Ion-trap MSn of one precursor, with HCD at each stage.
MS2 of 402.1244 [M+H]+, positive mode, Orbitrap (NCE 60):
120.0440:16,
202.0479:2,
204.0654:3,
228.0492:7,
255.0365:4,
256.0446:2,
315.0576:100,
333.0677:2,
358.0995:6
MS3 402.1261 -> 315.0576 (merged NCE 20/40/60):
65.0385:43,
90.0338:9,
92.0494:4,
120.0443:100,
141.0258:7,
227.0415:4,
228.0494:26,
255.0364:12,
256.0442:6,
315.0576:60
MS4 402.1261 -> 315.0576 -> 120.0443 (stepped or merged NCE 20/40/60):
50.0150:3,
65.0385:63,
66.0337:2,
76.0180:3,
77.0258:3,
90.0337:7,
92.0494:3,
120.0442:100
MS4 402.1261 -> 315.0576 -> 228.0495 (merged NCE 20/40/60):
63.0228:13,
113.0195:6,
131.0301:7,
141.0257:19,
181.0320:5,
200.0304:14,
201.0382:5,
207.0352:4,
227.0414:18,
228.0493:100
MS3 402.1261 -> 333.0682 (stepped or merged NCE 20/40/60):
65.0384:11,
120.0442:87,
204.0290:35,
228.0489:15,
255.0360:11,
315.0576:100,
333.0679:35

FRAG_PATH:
C20H18F2N3O4+ -(C4H9NO)-> C16H9F2N2O3+ -(C3H3O3)-> C13H6F2N2+
formula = C20H17F2N3O4
smiles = C1CN(c2nc3cc(C(=O)OC)ccc3c(=O)n2-c2cc(F)cc(F)c2)CCO1
name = METHYL 3-(3,5-DIFLUOROPHENYL)-2-(MORPHOLIN-4-YL)-4-OXO-3,4-DIHYDROQUINAZOLINE-7-CARBOXYLATE
